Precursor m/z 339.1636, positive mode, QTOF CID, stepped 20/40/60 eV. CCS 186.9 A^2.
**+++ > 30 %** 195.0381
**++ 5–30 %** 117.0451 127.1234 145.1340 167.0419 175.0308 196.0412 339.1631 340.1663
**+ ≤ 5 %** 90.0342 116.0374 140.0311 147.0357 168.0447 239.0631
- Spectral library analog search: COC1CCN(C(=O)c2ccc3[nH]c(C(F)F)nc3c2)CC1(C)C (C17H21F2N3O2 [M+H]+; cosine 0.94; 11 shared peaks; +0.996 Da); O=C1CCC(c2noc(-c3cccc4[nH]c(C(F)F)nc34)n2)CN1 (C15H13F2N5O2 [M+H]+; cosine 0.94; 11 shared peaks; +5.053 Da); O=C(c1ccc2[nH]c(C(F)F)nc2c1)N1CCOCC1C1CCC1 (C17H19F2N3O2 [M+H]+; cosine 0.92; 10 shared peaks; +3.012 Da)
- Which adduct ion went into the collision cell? [M+H]+
- Formula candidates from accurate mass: C16H20F2N4O2 (+2.6 ppm), C10H22F4N4O4 (-4.1 ppm), C21H20F2N2 (-9.3 ppm), C22H18N4 (+9.4 ppm); 45 CHNOPSFCl formulas within 10 ppm
- Composition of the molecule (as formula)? C16H20F2N4O2
- Assign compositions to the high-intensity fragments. 195.0381 C9H5F2N2O+, 175.0308 C9H4FN2O+, 167.0419 C8H5F2N2+, 145.1340 C7H17N2O+, 117.0451 C7H5N2+
- Connectivity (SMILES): CC1CN(CCO)CCN1C(=O)c1ccc2[nH]c(C(F)F)nc2c1
